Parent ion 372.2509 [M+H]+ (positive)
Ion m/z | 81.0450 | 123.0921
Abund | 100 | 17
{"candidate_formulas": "C19H29N7O (+0.7 ppm), C16H30FN7O2 (-2.4 ppm), C19H34FN3OS (+8.0 ppm), C11H30FN9O4 (+8.5 ppm), C18H36F3NOS (-9.0 ppm); 28 CHNOPSFCl formulas within 10 ppm", "formula": "C19H29N7O", "fragments": "123.0921 C7H11N2+, 81.0450 C4H5N2+", "smiles": "C1CN(c2nc(C(=O)NC)nc(C)c2C)CC1NCc1cn(C(C)C)cn1", "instrument": "Bruker timsTOF Pro 2", "collision_energy": "60 eV", "ccs": "194.7"}
